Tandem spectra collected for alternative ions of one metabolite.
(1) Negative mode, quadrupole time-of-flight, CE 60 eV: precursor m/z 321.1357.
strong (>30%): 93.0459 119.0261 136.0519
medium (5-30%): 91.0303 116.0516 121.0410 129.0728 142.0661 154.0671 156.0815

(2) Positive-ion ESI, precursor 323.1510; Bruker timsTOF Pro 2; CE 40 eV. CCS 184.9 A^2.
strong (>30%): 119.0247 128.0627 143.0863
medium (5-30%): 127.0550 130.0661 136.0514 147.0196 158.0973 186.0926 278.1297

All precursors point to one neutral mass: 322.1430 from 321.1357 as [M-H]-; 322.1437 from 323.1510 as [M+H]+.
- Formula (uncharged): C18H18N4O2
- Propose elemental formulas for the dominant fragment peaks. from the [M-H]- precursor, 136.0519 C6H6N3O-; 129.0728 C10H9-; 119.0261 C6H3N2O-; 93.0459 C5H5N2-; 91.0303 C5H3N2-
- Tentative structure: NC(=O)c1ccc(NC(=O)N2Cc3ccccc3C3(CC3)C2)cn1
